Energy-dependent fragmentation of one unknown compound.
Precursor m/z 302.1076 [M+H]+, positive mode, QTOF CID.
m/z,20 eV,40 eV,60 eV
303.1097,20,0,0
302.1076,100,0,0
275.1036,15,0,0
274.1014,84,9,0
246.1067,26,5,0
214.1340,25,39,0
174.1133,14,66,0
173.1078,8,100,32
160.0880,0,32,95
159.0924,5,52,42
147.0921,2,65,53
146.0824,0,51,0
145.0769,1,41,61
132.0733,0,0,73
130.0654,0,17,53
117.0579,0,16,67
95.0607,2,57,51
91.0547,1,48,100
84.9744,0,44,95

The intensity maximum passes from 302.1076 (C14H16N5OS+) at low energy to 91.0547 (C7H7+) at high energy.
{"fragments": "174.1133 C11H14N2+; 173.1078 C11H13N2+; 160.0880 C9H10N3+; 159.0924 C10H11N2+; 147.0921 C9H11N2+; 146.0824 C9H10N2+; 145.0769 C9H9N2+; 130.0654 C9H8N+", "formula": "C14H15N5OS", "smiles": "Cn1nccc1C1=CC2CCC(C1)N2C(=O)c1csnn1", "name": "3-(1-methyl-1H-pyrazol-5-yl)-8-(1,2,3-thiadiazole-4-carbonyl)-8-azabicyclo[3.2.1]oct-2-ene"}
